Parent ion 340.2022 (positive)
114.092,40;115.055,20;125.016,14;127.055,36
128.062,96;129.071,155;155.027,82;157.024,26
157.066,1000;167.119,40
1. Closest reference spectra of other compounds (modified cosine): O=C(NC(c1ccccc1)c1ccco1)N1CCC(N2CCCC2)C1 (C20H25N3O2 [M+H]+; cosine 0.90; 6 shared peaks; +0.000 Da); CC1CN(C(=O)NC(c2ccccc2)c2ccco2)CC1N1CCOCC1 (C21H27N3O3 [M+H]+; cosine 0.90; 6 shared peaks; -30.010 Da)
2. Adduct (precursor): [M+H]+
3. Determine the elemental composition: C20H25N3O2
4. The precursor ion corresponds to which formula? C20H26N3O2+
5. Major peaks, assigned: 157.066 C11H9O+; 129.071 C10H9+; 128.062 C10H8+
6. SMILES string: CN1C2CCC1CN(C(=O)NC(c1ccccc1)c1ccco1)CC2
7. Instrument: Bruker timsTOF Pro 2
8. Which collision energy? 40 eV
9. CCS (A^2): 181.6
